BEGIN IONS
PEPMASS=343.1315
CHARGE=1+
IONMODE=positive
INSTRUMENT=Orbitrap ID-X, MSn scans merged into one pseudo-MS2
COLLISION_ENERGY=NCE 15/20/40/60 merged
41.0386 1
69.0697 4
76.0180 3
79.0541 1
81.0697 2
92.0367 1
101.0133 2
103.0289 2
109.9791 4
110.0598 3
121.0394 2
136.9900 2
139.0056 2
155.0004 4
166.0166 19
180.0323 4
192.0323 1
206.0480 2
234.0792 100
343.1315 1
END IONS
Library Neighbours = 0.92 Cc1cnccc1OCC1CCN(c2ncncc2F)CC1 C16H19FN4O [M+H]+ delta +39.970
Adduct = [M+H]+
Formula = C18H19ClN4O
Groups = nitrile; pyridine; piperidine; aryl chloride
Smiles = Cc1cc(OCC2CCN(c3ncc(C#N)cc3Cl)CC2)ccn1
